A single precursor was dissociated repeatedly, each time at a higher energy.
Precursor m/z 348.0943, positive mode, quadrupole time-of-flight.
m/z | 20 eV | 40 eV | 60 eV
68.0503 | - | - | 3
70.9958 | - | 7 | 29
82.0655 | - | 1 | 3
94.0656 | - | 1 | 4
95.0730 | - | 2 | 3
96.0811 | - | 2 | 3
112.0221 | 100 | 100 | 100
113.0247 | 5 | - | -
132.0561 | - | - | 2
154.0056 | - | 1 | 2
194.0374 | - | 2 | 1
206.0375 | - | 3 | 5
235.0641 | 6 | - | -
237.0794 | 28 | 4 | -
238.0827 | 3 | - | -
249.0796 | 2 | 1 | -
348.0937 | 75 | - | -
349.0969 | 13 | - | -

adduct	[M+H]+
fragments	237.0794 C12H14ClN2O+, 112.0221 C5H6NS+
formula	C17H18ClN3OS
smiles	Cc1ncc(CN2CCC(c3nc4cc(Cl)ccc4o3)CC2)s1
